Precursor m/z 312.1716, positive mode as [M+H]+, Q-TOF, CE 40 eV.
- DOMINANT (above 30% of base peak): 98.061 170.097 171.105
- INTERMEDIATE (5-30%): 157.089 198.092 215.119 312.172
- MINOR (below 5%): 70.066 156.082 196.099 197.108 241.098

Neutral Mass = 311.1634
Diagnostic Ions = 70.066 = pyrrolinium (proline/pyrrolidine immonium)
Formula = C18H21N3O2
Rdbe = 10
Smiles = Cc1nc2ccccc2c(C)c1CC(=O)NC1CC(=O)N(C)C1
